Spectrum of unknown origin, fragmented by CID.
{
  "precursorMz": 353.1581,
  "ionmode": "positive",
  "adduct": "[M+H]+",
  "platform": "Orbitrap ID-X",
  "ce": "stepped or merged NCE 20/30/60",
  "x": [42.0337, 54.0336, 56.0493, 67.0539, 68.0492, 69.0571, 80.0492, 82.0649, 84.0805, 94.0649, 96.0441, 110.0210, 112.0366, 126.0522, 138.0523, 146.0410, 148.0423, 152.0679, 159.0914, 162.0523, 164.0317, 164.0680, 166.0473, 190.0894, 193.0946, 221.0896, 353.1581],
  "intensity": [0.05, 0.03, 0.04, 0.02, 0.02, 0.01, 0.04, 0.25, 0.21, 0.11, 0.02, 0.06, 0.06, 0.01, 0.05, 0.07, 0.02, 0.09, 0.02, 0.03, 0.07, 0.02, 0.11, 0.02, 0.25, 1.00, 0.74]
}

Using [M+H]+, the arithmetic 353.1581 - 1.0073 gives 352.1508 Da for M.
Elemental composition C17H19F3N4O (-0.8 ppm, RDBE 9), picked from 29 formulas within 5 ppm.
Major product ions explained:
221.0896 C9H12F3N2O+, loss of C8H8N2
193.0946 C8H12F3N2+, loss of C9H8N2O
166.0473 C6H7F3NO+, loss of C11H13N3
152.0679 C6H9F3N+, loss of C11H11N3O
94.0649 C6H8N+, loss of C11H12F3N3O
84.0805 C5H10N+, loss of C12H10F3N3O
82.0649 C5H8N+, loss of C12H12F3N3O
Proposed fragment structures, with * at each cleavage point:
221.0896 *C1CN(C2CCN(CC(F)(F)F)C2=O)C1
166.0473 *C1CCN(CC(F)(F)F)C1=O
Hence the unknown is c12ccccc1nc(C)n2C1CN(C2CCN(CC(F)(F)F)C2=O)C1, corresponding to C17H19F3N4O.
